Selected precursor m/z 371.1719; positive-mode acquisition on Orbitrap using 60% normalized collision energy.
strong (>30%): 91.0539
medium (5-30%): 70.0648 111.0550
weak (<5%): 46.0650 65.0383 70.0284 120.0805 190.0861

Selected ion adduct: [M+H]+. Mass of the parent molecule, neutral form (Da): 370.1641. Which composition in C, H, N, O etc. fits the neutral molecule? C19H22N4O4. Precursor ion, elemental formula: C19H23N4O4+. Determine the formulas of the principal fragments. 111.0550 C5H7N2O+, 91.0539 C7H7+, 70.0648 C4H8N+, 70.0284 C3H4NO+. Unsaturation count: 11. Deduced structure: Cc1nccc(OC2CCN(C(=O)CNC(=O)OCc3ccccc3)C2)n1.
